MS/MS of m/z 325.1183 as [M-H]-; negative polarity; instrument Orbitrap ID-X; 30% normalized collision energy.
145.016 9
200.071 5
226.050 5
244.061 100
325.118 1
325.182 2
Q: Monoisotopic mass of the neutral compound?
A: 326.1267
Q: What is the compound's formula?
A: C18H18N2O4
Q: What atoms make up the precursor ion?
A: C18H17N2O4-
Q: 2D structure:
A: CC(C)CNC(=O)c1ccc2c(c1)C(=O)N(Cc1ccco1)C2=O
